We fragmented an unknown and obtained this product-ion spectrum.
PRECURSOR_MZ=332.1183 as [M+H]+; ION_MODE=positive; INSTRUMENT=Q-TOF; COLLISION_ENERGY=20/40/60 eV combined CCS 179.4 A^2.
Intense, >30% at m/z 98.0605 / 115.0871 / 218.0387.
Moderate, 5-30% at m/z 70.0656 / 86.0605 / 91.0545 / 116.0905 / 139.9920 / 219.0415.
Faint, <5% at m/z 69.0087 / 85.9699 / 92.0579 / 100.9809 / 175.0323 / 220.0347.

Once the [M+H]+ adduct is accounted for, M = 332.1183 - 1.0073 = 331.1110 Da.
Even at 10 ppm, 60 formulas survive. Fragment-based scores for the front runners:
C15H17N5O2S +2.2 ppm, 95%
C14H19ClFN3O3 +3.4 ppm, 95%
C13H19FN3O4P +3.9 ppm, 93%
Fragment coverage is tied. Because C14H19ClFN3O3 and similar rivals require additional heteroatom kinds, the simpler C15H17N5O2S is chosen (+2.2 ppm; RDBE 10).
Consistent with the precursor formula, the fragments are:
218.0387 C10H8N3OS+, loss of C5H10N2O
139.9920 C4H2N3OS+, loss of C11H16N2O
115.0871 C5H11N2O+, loss of C10H7N3OS
98.0605 C5H8NO+, loss of C10H10N4OS
91.0545 C7H7+, loss of C8H11N5O2S; benzyl/tropylium
86.0605 C4H8NO+, loss of C11H10N4OS
70.0656 C4H8N+, loss of C11H10N4O2S; pyrrolinium (proline/pyrrolidine immonium)
Annotated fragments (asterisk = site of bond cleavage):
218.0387 *C(=O)Nc1nnc(Cc2ccccc2)s1
139.9920 *Cc1nnc(NC(*)=O)s1
115.0871 *N1CCC(C(N)=O)C1
91.0545 *Cc1ccccc1
In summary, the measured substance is NC(=O)C1CCN(C(=O)Nc2nnc(Cc3ccccc3)s2)C1, of composition C15H17N5O2S.
